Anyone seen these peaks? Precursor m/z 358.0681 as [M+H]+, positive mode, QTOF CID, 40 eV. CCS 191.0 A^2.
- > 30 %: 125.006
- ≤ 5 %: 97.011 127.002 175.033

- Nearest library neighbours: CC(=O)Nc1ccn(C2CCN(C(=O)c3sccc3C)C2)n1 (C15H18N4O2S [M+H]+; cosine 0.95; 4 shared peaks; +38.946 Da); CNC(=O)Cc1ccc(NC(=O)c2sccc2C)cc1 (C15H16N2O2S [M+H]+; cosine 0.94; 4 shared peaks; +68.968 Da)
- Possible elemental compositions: C17H15N3O2S2 (+0.7 ppm), C11H21Cl2N5S2 (-2.0 ppm), C11H12ClF4N5O2 (-2.1 ppm), C14H8FN7O4 (-3.8 ppm), C13H16F4NO2PS (+9.2 ppm); 124 CHNOPSFCl formulas within 10 ppm
- Proposed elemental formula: C17H15N3O2S2
- Proposed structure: CC(=O)Nc1ccc(-c2csc(NC(=O)c3ccc(C)s3)n2)cc1
